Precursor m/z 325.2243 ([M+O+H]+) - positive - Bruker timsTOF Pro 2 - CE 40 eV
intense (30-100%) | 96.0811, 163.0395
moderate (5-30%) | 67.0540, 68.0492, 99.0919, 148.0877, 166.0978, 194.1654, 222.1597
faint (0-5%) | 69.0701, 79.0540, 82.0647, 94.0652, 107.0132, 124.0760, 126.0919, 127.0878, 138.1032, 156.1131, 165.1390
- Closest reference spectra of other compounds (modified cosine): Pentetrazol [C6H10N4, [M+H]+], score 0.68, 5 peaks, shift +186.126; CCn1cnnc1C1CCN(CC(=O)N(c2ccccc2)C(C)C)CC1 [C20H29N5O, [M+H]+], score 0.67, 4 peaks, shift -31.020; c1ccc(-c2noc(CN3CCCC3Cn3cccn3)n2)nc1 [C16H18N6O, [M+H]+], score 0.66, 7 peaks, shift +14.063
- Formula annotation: C16H28N4O2
- rdbe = 5
- Functional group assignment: alcohol, secondary amine, tertiary amine, pyrrolidine
- Predicted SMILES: CC(C)Cc1noc(CNC2CCCC2N2CCC(O)C2)n1
- Structure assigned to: 1-[(1S,2R)-2-({[3-(2-methylpropyl)-1,2,4-oxadiazol-5-yl]methyl}amino)cyclopentyl]pyrrolidin-3-ol
